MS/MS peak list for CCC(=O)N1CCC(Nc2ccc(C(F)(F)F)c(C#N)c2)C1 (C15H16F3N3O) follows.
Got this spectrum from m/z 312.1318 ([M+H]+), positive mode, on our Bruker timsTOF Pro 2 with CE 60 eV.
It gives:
Peak	Product m/z	rel_int
1	188.0627	100
2	160.0436	88
3	141.0454	66
4	161.0506	60
5	168.0565	51
6	134.0407	34
7	191.0417	29
8	152.0317	19
9	70.0662	18
10	114.0341	17
11	142.0531	16
12	170.0212	15
CCS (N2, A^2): 172.3
